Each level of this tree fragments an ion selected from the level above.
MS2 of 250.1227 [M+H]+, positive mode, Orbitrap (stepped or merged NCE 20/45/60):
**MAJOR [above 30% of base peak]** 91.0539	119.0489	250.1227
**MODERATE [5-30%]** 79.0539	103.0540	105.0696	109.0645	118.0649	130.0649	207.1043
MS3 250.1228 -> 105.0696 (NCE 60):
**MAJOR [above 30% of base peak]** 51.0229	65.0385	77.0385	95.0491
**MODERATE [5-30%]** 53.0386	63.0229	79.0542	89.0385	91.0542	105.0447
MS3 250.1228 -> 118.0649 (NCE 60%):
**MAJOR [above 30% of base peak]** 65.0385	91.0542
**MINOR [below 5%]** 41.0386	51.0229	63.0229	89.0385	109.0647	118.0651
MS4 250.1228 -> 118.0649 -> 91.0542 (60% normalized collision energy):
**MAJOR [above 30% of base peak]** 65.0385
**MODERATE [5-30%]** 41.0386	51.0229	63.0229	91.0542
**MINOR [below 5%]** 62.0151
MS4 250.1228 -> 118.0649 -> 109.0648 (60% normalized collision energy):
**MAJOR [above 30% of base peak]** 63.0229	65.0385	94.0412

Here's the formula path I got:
C17H16NO+ -(C9H8O)-> C8H8N+ -(CHN)-> C7H7+
Formula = C17H15NO
Smiles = Cc1ccc(-c2cc(-c3ccc(C)cc3)on2)cc1
Name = 3,5-bis(4-methylphenyl)isoxazole
